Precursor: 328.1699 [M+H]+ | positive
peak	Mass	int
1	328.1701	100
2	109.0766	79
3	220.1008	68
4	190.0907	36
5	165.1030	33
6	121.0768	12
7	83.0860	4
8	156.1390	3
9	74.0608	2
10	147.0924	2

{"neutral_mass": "327.1617", "formula": "C15H25N3O3S", "smiles": "Cn1nccc1C1CC(NS(=O)(=O)CC2CCCC2)CCO1", "instrument": "Bruker timsTOF Pro 2", "collision_energy": "20 eV", "ccs": "180.5"}
